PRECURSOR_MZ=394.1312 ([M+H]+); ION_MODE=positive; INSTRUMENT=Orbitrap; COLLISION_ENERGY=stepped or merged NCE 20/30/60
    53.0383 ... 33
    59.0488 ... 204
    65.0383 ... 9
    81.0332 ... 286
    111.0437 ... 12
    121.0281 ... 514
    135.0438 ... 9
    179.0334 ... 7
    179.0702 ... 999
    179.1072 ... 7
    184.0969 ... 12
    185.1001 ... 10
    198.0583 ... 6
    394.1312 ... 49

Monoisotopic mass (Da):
393.1246
Top-ranked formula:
C19H23NO6S
Q: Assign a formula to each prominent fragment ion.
179.0702 C10H11O3+, 121.0281 C7H5O2+, 81.0332 C5H5O+
Top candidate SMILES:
COCCOc1ccc(C(=O)N2CCC(S(=O)(=O)Cc3ccco3)C2)cc1
